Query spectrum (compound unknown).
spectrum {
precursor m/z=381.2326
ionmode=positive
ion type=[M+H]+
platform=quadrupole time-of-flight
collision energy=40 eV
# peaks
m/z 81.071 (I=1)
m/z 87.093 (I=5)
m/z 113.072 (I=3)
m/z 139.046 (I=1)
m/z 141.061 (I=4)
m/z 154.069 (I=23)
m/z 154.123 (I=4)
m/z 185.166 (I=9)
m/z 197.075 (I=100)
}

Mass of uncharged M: 380.2246. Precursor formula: C19H33N4O2S+. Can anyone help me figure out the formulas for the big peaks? 197.075 C9H13N2OS+; 185.166 C10H21N2O+; 154.123 C9H16NO+; 154.069 C8H12NS+; 141.061 C7H11NS+; 87.093 C4H11N2+. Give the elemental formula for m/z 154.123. C9H16NO+. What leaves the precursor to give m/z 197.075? C10H20N2O. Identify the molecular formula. C19H32N4O2S. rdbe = 6. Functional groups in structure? tertiary amine, urea, thiazole. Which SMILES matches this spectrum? C1CC2(CCO1)CCN(C(=O)NCCc1nc(CC)c(C)s1)CCN2C.
